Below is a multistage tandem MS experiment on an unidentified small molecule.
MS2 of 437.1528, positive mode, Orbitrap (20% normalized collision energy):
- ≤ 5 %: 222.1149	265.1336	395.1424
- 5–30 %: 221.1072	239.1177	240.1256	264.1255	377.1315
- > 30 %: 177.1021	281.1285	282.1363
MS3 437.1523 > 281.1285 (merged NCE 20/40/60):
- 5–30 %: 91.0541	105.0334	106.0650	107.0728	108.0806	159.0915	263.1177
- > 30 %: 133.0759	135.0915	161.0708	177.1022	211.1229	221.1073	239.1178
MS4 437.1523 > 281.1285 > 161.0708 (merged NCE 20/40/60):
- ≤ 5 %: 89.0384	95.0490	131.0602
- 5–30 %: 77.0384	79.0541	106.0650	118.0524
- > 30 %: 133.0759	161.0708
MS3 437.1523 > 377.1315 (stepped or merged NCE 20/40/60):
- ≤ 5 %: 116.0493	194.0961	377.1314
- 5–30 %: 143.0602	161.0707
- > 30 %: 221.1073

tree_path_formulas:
C24H25N2O4S+ -(C7H8O2S)-> C17H17N2O2+ -(C8H8O)-> C9H9N2O+
C24H25N2O4S+ -(C2H4O2)-> C22H21N2O2S+
- Anyone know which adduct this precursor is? [M+H]+
- What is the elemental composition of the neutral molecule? C24H24N2O4S
- Report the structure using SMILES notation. N(CC(=O)c1ccccc1)(c1cc(C)ccc1NC(C)=O)S(=O)(=O)c1ccc(C)cc1
